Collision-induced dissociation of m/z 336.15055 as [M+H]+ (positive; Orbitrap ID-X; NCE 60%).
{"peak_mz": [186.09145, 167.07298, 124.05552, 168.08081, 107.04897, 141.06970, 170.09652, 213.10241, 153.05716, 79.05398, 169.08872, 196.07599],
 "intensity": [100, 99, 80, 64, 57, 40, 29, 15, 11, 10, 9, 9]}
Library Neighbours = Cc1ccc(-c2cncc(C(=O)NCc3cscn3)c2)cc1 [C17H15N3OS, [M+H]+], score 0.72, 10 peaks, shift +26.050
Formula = C20H18FN3O
Fragments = 168.08081 C12H10N+; 167.07298 C12H9N+; 124.05552 C7H7FN+
Smiles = c1(C(=O)NC(C)c2ncccc2F)cncc(-c2cccc(C)c2)c1
